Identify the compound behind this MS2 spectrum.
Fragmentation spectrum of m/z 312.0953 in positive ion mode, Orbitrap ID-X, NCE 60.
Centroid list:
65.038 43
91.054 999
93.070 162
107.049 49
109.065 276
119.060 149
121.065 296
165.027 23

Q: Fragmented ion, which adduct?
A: [M+H]+
Q: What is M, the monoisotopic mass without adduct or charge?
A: 311.0882
Q: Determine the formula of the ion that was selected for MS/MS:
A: C14H13F3N3O2+
Q: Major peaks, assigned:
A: 121.065 C8H9O+; 109.065 C7H9O+; 91.054 C7H7+
Q: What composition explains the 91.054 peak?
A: C7H7+
Q: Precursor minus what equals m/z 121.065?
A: C6H4F3N3O
Q: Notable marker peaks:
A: 91.054 = benzyl/tropylium
Q: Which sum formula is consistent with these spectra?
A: C14H12F3N3O2
Q: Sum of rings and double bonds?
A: 9
Q: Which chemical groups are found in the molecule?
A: amide; methoxy; benzene ring; pyrimidine; trifluoromethyl
Q: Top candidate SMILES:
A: COc1ccccc1CNC(=O)c1nccc(C(F)(F)F)n1
Q: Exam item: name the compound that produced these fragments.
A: N-[(2-methoxyphenyl)methyl]-4-(trifluoromethyl)pyrimidine-2-carboxamide
